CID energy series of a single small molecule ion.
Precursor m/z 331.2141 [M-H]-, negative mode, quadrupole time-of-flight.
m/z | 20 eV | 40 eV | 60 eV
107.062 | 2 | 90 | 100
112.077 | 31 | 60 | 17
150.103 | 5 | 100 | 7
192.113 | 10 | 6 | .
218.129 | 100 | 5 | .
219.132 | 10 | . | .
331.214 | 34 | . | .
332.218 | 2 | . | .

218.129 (C12H16N3O-) is most intense at low collision energy but is overtaken by 107.062 (C6H7N2-) at high collision energy.
{"formula": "C18H28N4O2", "smiles": "N(CCNc1cccc(C)n1)C(=O)CC(C)NC(=O)C1CCCC1"}
